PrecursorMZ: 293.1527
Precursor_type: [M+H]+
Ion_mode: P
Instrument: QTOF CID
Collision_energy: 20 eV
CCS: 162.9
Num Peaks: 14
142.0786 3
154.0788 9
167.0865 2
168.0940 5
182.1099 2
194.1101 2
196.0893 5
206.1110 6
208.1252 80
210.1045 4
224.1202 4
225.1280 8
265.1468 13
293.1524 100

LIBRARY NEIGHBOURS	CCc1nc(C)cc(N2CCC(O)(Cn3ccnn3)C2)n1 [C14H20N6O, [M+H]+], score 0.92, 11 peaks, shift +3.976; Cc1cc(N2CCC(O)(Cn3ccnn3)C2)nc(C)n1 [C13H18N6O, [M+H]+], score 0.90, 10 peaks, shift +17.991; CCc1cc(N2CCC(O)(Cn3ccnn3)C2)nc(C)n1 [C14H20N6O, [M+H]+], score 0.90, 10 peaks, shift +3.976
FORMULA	C13H17FN6O
RDBE	8
GROUPS	alcohol; pyrrolidine; pyrimidine; aryl fluoride
SMILES	c1cn(CC2(O)CCN(c3ncnc(CC)c3F)C2)nn1
